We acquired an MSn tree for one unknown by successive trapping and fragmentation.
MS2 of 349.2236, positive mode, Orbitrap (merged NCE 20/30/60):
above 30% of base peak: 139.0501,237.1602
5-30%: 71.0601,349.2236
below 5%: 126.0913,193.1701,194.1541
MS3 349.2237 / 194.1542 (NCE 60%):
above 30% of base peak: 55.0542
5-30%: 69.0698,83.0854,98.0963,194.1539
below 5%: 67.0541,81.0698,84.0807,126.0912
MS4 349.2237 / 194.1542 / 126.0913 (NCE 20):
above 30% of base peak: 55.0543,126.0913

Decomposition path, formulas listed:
C18H29N4O3+, minus C6H9N3O2 gives C12H20NO+, minus C5H8 gives C7H12NO+
ADDUCT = [M+H]+
FORMULA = C18H28N4O3
SMILES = COc1nn(C)cc1C(=O)N1CCC(C(=O)N2CCCC(C)C2)CC1
